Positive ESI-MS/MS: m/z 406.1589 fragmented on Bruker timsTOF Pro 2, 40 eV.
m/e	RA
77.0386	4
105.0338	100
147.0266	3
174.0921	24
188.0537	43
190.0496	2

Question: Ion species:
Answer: [M+H]+
Question: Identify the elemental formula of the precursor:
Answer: C23H24N3O2S+
Question: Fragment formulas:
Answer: 188.0537 C11H10NS+; 174.0921 C11H12NO+; 105.0338 C7H5O+; 77.0386 C6H5+
Question: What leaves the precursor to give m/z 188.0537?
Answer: C12H14N2O2
Question: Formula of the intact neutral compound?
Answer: C23H23N3O2S
Question: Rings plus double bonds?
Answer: 14
Question: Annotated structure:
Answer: Cc1nc(-c2ccc(CNC(=O)C3CCCN3C(=O)c3ccccc3)cc2)cs1
